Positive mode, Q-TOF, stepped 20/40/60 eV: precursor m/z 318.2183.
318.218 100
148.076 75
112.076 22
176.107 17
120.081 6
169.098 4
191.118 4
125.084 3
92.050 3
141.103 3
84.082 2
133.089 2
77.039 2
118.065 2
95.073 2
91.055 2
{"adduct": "[M+H]+", "formula": "C18H27N3O2", "smiles": "CCN(CC)c1ccc(C(=O)N2CCN3CCOCC3C2)cc1"}
